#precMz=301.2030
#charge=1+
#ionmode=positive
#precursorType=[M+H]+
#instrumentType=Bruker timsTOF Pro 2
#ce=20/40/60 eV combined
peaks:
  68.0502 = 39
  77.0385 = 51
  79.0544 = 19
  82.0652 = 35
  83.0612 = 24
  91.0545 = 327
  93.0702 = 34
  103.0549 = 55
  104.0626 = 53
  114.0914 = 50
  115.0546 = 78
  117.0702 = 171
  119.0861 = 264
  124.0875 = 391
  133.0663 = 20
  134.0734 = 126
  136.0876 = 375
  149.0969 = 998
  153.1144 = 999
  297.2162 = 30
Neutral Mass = 300.1950
Formula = C17H24N4O
Fragments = 153.1144 C7H13N4+; 149.0969 C10H13O+; 124.0875 C6H10N3+
Smiles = C(NC(C)c1cc(C)ccc1OC)c1nnc(C2CC2)n1C
Name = [(5-cyclopropyl-4-methyl-4H-1,2,4-triazol-3-yl)methyl][1-(2-methoxy-5-methylphenyl)ethyl]amine
